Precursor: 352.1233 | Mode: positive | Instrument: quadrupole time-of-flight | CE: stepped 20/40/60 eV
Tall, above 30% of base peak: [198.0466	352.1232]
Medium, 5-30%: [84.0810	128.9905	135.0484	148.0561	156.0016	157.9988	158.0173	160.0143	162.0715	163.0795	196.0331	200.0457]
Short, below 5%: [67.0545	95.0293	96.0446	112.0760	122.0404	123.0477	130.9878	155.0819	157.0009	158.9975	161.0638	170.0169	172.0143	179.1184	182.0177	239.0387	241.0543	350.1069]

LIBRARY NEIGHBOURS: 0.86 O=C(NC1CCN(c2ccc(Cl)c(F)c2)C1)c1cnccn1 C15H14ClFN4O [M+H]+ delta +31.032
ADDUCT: [M+H]+
CANDIDATE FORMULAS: C17H19ClFN3O2 (+3.0 ppm), C12H20Cl2FN7 (+5.4 ppm), C11H19F5N3O2P (+7.2 ppm), C9H16F2N9O2P (+7.9 ppm), C11H22N5O4PS (+8.6 ppm); 79 CHNOPSFCl formulas within 10 ppm
FORMULA: C17H19ClFN3O2
FRAGMENTS: 196.0331 C10H8ClFN+; 163.0795 C10H10FN+; 158.0173 C7H6ClFN+; 156.0016 C7H4ClFN+; 84.0810 C5H10N+
GROUPS: imide; aniline nitrogen; urea; benzene ring; pyrrolidine; aryl fluoride; aryl chloride
SMILES: O=C1NC2(CCCC2)C(=O)N1C1CCN(c2ccc(Cl)c(F)c2)C1
